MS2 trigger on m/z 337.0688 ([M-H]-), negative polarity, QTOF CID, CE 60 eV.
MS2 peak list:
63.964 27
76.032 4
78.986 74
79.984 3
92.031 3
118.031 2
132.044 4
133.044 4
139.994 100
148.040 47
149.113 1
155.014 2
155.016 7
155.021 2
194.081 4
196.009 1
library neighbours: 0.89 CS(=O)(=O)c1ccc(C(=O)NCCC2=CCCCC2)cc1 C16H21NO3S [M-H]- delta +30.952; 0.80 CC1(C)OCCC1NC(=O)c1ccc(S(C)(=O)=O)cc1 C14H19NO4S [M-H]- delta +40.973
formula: C15H18N2O3S2
name: N-[2-(2-ethyl-1,3-thiazol-4-yl)ethyl]-4-methanesulfonylbenzamide
smiles: CCc1nc(CCNC(=O)c2ccc(S(C)(=O)=O)cc2)cs1
